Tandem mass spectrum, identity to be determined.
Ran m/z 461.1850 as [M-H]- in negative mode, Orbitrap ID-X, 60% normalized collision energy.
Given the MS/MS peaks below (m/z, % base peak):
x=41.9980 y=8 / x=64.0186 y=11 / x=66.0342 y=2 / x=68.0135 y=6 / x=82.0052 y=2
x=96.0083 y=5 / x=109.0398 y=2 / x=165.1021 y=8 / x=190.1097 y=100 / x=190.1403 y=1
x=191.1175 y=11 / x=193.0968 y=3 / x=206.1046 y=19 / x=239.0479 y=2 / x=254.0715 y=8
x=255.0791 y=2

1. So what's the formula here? C22H30N4O5S
2. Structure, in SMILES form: O=C(NCc1ccco1)C1CCCN(S(=O)(=O)c2c[nH]c(C(=O)N3CCCCCC3)c2)C1
3. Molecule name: 1-{[5-(AZEPANE-1-CARBONYL)-1H-PYRROL-3-YL]SULFONYL}-N-[(FURAN-2-YL)METHYL]PIPERIDINE-3-CARBOXAMIDE
